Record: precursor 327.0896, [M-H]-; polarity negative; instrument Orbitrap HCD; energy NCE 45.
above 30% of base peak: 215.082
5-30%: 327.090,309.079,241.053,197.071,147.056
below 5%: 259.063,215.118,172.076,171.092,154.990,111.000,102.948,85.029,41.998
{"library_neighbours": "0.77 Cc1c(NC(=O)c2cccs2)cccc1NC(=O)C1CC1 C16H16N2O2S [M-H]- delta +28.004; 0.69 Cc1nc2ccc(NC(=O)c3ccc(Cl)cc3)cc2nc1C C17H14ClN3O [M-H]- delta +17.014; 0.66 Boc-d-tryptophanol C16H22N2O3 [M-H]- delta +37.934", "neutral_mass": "328.0979", "candidate_formulas": "C9H21N4O5PS (-0.5 ppm), C8H15ClF2N8O2 (-1.8 ppm), C18H17ClN2O2 (-3.0 ppm), C9H10F2N10O2 (+3.8 ppm), C19H20OS2 (+4.0 ppm); 36 CHNOPSFCl formulas within 5 ppm", "formula": "C18H17ClN2O2", "diagnostic_ions": "41.998 = cyanate", "groups": "amide, benzene ring, aryl chloride", "name": "3-chloro-N-{3-[(cyclopropylcarbonyl)amino]-2-methylphenyl}benzamide", "smiles": "Cc1c(NC(=O)c2cccc(Cl)c2)cccc1NC(=O)C1CC1"}
